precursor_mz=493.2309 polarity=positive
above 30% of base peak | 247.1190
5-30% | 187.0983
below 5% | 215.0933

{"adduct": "[2M+H]+", "formula": "C12H14N4O2", "fragments": "247.1190 C12H15N4O2+, 187.0983 C10H11N4+", "smiles": "COC(=O)C1CCn2c(nnc2-c2ccc[nH]2)C1", "name": "methyl 3-(1H-pyrrol-2-yl)-5H,6H,7H,8H-[1,2,4]triazolo[4,3-a]pyridine-7-carboxylate", "instrument": "Bruker timsTOF Pro 2", "collision_energy": "20/40/60 eV combined", "ccs": "224.0"}
